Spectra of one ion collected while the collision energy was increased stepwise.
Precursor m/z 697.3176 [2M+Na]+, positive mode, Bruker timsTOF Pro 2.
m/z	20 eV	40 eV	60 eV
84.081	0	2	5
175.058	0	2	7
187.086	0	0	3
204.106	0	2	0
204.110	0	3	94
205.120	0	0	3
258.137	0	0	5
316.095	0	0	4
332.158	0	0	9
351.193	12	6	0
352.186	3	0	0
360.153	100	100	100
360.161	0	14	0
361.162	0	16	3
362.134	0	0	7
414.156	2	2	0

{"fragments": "360.153 C16H23N3NaO5+; 204.110 C9H15N3NaO+", "formula": "C16H23N3O5", "smiles": "CCc1n[nH]c(=O)c(CNC(=O)C2CC(C)C(C(=O)O)O2)c1CC"}
